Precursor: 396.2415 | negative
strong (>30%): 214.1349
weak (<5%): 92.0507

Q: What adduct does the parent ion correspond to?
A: [M-H]-
Q: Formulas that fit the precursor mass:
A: C17H34F3N5S (+0.2 ppm), C22H31N5O2 (+2.5 ppm), C22H39NOS2 (+3.7 ppm), C14H36ClN9S (-3.8 ppm), C27H31N3 (-7.6 ppm); 36 CHNOPSFCl formulas within 10 ppm
Q: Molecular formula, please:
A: C22H31N5O2
Q: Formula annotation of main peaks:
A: 214.1349 C13H16N3-
Q: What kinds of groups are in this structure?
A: amide, tertiary amine, benzene ring, piperidine, pyrazole
Q: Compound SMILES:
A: CNC(=O)C1CCCCN1CC(=O)Nc1cc(C(C)(C)C)nn1-c1ccccc1
Q: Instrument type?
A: Bruker timsTOF Pro 2
Q: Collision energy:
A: 40 eV
Q: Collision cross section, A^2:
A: 206.7
